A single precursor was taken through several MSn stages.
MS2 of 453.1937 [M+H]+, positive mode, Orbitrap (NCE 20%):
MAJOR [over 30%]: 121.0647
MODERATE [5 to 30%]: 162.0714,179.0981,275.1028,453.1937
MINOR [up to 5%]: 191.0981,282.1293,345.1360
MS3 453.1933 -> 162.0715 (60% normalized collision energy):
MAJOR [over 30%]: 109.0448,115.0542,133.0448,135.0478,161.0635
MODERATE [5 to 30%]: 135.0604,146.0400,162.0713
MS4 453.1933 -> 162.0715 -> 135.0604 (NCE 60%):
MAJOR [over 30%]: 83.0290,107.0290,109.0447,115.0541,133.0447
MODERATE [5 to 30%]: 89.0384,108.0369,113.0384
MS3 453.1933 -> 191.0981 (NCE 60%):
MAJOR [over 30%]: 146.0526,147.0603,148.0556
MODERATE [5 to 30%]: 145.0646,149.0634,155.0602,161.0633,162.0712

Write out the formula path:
C24H26FN4O4+ -(C14H17N3O4)-> C10H9FN+ -(CHN)-> C9H8F+
C24H26FN4O4+ -(C13H14N2O4)-> C11H12FN2+
1. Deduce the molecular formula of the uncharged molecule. C24H25FN4O4
2. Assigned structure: C1(=O)NC(CCC(=O)NCCc2c[nH]c3ccc(F)cc23)C(=O)N1Cc1ccccc1OC
